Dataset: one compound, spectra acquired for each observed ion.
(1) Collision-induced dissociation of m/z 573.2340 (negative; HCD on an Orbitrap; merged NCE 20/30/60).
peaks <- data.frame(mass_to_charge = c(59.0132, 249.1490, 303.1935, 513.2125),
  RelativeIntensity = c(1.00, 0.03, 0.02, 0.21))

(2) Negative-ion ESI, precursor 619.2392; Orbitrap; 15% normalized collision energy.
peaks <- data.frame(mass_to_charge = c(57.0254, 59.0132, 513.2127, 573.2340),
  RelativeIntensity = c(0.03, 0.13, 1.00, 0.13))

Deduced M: 574.2413 from 573.2340 as [M-H]-; 574.2410 from 619.2392 as [M+HCOO]-.
- Anyone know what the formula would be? C30H38O11
- Major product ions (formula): from the [M-H]- precursor, 513.2125 C28H33O9-, 59.0132 C2H3O2-
- Assign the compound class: Lipids and lipid-like molecules / Prenol lipids
- How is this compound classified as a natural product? Terpenoids / Triterpenoids
- Which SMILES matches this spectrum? CC(=O)OC1CC(O)C23COC(O)C1(C)C2CC(O)C1(C)C2C(=O)CC(c4ccoc4)C2(C)C(OC(C)=O)C(=O)C13
- Which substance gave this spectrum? Isochuanliansu
